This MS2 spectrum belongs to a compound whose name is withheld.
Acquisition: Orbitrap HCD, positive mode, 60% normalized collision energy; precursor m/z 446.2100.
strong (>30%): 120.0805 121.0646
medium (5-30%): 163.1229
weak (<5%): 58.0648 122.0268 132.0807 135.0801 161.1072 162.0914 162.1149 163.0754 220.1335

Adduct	[M+H]+
Neutral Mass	445.2035
Precursor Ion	C23H32N3O4S+
Fragments	163.1229 C10H15N2+; 121.0646 C8H9O+; 120.0805 C8H10N+
Diagnostic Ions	121.0646 = methoxybenzyl
Formula	C23H31N3O4S
Rdbe	10
Groups	amide; methoxy; aniline nitrogen; sulfonamide; benzene ring; piperazine
Smiles	COc1ccc(CCC(=O)NCCCS(=O)(=O)N2CCN(c3ccccc3)CC2)cc1
